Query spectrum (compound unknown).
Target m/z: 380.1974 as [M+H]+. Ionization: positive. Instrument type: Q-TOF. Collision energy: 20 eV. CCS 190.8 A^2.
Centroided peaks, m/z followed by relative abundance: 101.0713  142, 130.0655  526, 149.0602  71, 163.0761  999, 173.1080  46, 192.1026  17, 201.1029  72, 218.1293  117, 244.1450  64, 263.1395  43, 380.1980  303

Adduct [M+H]+ -> M = 380.1974 - 1.0073 = 379.1901 Da
My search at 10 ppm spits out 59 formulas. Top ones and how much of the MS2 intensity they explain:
C22H25N3O3 +1.4 ppm, 100%
C19H26FN3O4 -1.6 ppm, 100%
C16H26N7O2P +4.1 ppm, 100%
C15H22FN9O2 +5.5 ppm, 98%
Fragment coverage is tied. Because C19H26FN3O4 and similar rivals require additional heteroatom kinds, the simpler C22H25N3O3 is chosen (+1.4 ppm; RDBE 12).
Sub-formulas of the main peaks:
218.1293 C12H16N3O+, loss of C10H10O2
201.1029 C12H13N2O+, loss of C10H13NO2
163.0761 C10H11O2+, loss of C12H15N3O
130.0655 C9H8N+, loss of C13H18N2O3
101.0713 C4H9N2O+, loss of C18H17NO2
Substructure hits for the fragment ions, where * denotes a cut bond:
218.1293 *NC(=O)N(CC)Cc1ccc2[nH]ccc2c1
201.1029 *C(=O)N(CC)Cc1ccc2[nH]ccc2c1
163.0761 *C(C)c1ccc2c(c1)OCCO2
130.0655 *Cc1ccc2[nH]ccc2c1
Taken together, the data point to 1-[1-(2,3-dihydro-1,4-benzodioxin-6-yl)ethyl]-3-ethyl-3-[(1H-indol-5-yl)methyl]urea (C22H25N3O3; [nH]1ccc2cc(CN(CC)C(=O)NC(C)c3ccc4c(c3)OCCO4)ccc12).
